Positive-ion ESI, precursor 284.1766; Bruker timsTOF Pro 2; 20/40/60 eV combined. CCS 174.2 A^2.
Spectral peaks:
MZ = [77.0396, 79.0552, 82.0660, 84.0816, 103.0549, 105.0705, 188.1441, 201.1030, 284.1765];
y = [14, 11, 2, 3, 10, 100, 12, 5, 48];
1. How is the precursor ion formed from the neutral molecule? [M+H]+
2. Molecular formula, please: C17H21N3O
3. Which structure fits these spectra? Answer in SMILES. Cc1cccc(CN2CCC(Oc3cnccn3)CC2)c1
